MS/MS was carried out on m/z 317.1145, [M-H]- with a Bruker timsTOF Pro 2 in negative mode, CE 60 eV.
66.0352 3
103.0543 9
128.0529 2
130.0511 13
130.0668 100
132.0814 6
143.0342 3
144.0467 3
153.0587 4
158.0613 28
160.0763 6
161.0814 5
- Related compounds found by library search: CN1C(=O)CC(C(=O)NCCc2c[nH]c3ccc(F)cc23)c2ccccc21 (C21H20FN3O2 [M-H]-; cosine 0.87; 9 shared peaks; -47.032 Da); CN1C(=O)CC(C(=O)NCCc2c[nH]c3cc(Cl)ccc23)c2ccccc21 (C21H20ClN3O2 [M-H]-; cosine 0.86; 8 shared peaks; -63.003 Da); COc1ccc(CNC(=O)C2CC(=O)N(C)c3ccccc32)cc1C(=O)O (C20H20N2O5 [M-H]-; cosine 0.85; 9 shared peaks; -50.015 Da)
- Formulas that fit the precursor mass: C16H18N2O5 (+0.6 ppm), C9H18N8O3S (-1.5 ppm), C12H25F2O3PS (-3.9 ppm), C11H19ClF4N4 (-5.2 ppm); 57 CHNOPSFCl formulas within 10 ppm
- Anyone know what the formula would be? C16H18N2O5
- State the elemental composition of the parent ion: C16H17N2O5-
- Major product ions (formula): 160.0763 C10H10NO-, 158.0613 C10H8NO-, 153.0587 C11H7N-, 132.0814 C9H10N-, 130.0668 C9H8N-, 130.0511 C5H8NO3-, 103.0543 C8H7-
- Give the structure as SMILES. CN1C(=O)CC(C(=O)N2CCOCC2C(=O)O)c2ccccc21
